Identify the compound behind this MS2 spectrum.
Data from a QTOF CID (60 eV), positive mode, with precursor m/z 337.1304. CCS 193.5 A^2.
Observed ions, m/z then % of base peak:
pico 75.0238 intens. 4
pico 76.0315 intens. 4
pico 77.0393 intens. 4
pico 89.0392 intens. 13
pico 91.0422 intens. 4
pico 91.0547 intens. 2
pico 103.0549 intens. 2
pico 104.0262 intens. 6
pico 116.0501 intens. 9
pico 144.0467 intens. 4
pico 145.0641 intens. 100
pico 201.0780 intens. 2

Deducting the [M+H]+ adduct from the precursor gives 337.1304 - 1.0073 = 336.1231 Da.
Of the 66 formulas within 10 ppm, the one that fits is C18H16N4O3 (+2.6 ppm, RDBE 13).
Which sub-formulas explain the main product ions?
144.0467 C9H6NO+, loss of C9H11N3O2
116.0501 C8H6N+, loss of C10H11N3O3
89.0392 C7H5+, loss of C11H12N4O3
77.0393 C6H5+, loss of C12H12N4O3; phenyl
76.0315 C6H4+, loss of C12H13N4O3
Cleaved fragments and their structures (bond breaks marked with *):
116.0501 *NCC(*)c1ccccc1
89.0392 *C(*)c1ccccc1
77.0393 *c1ccccc1
76.0315 *c1ccccc1
Which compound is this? 2-phenyl-3-{[4-(1H-1,2,3-triazol-1-yl)phenyl]formamido}propanoic acid, C18H16N4O3, SMILES O=C(O)C(CNC(=O)c1ccc(-n2ccnn2)cc1)c1ccccc1.
Stereochemistry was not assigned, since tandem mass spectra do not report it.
